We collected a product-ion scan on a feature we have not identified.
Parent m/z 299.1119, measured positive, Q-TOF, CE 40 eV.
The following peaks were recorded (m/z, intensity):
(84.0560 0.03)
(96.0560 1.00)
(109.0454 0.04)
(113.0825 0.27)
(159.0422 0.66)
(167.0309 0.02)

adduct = [M+H]+
neutral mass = 298.1041
fragments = 159.0422 C8H6F3+, 113.0825 C4H9N4+, 109.0454 C7H6F+, 96.0560 C4H6N3+
formula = C13H13F3N4O
smiles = Cc1nc(CNC(=O)Cc2cccc(C(F)(F)F)c2)n[nH]1
name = N-[(5-methyl-1H-1,2,4-triazol-3-yl)methyl]-2-[3-(trifluoromethyl)phenyl]acetamide
